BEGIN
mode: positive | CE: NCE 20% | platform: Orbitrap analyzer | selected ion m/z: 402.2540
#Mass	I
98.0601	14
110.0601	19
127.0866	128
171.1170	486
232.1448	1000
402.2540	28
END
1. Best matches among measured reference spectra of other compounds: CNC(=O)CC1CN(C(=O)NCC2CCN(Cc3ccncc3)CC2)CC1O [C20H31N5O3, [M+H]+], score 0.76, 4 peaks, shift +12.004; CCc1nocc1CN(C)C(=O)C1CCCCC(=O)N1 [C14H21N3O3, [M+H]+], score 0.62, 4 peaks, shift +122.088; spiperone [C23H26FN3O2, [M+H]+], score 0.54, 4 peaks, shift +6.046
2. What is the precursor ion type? [M+H]+
3. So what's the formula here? C26H31N3O
4. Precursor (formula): C26H32N3O+
5. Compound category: Azolidines / Imidazolidines
6. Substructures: lactam, tertiary amine, aniline nitrogen, benzene ring, piperidine
7. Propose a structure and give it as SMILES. O=C1NCN(c2ccccc2)C12CCN(C1CCC3CCCc4cccc1c43)CC2
